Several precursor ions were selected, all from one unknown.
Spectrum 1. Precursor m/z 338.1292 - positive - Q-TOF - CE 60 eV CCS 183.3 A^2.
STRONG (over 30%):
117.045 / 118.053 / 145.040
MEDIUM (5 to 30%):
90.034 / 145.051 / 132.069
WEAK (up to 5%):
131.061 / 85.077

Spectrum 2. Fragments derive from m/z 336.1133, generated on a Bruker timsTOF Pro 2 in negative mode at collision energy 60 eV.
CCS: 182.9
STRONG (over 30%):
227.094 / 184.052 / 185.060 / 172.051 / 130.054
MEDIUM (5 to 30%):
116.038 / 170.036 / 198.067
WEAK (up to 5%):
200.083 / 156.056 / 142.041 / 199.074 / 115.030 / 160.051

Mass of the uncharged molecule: 337.1219 from 338.1292 as [M+H]+, 337.1206 from 336.1133 as [M-H]-.
- Neutral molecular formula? C14H19N5O3S
- Assign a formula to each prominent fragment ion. from the [M+H]+ precursor, 145.040 C8H5N2O+; 118.053 C7H6N2+; 117.045 C7H5N2+
- Canonical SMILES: CN(C)S(=O)(=O)N1CCN(C(=O)c2ccc3[nH]cnc3c2)CC1
